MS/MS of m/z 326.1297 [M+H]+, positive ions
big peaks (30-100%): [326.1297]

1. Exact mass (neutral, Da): 325.1227
2. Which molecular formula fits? C18H16FN3O2
3. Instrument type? Orbitrap ID-X
4. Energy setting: NCE 20
